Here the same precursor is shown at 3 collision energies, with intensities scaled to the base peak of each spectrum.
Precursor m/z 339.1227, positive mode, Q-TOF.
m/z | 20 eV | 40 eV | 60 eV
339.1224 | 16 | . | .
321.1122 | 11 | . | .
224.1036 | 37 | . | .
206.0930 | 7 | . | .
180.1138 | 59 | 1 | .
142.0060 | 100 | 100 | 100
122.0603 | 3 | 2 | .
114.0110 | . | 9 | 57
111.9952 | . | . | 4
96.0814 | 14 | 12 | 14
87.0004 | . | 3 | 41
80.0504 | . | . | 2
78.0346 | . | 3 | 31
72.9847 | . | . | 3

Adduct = [M+H]+
Formula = C15H19ClN4O3
Smiles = c1(C)noc(CC2(O)CCCN(C(=O)c3cc(Cl)cn3C)C2)n1
